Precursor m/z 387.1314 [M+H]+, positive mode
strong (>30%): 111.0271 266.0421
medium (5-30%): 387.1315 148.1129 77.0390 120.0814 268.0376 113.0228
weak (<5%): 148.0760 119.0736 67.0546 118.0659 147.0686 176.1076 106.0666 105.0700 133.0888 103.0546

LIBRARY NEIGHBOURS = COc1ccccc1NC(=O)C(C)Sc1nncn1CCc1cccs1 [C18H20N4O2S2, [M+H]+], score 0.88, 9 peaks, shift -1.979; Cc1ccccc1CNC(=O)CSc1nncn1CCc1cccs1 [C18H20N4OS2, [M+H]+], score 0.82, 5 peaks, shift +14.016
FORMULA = C19H22N4OS2
PRECURSOR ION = C19H23N4OS2+
FRAGMENTS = 266.0421 C11H12N3OS2+, 148.1129 C10H14N+, 120.0814 C8H10N+, 111.0271 C6H7S+, 77.0390 C6H5+
DIAGNOSTIC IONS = 77.0390 = phenyl
NAME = N-(4-ethylphenyl)-2-({4-[2-(thiophen-2-yl)ethyl]-4H-1,2,4-triazol-3-yl}sulfanyl)propanamide
SMILES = C(Cn1cnnc1SC(C)C(=O)Nc1ccc(CC)cc1)c1cccs1
INSTRUMENT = Bruker timsTOF Pro 2
COLLISION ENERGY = 20/40/60 eV combined
CCS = 195.2
